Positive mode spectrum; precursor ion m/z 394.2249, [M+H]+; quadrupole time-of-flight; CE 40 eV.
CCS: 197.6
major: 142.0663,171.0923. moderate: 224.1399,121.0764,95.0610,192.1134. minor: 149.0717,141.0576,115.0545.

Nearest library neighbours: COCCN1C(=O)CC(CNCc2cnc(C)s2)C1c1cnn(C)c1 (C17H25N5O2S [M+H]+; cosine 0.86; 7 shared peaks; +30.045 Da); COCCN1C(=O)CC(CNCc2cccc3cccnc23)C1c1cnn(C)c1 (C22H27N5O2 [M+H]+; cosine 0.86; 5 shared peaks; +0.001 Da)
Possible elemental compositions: C16H33Cl2N7 (+0.4 ppm), C21H32ClN3O2 (-1.7 ppm), C22H27N5O2 (+2.9 ppm); 46 CHNOPSFCl formulas within 10 ppm
Elemental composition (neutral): C22H27N5O2
Identify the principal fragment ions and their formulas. 224.1399 C11H18N3O2+, 171.0923 C11H11N2+, 142.0663 C10H8N+, 121.0764 C7H9N2+, 95.0610 C5H7N2+
Notes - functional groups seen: lactam, methoxy, secondary amine, benzene ring, pyridine, pyrazole
2D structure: COCCN1C(=O)CC(CNCc2ccc3ncccc3c2)C1c1cnn(C)c1
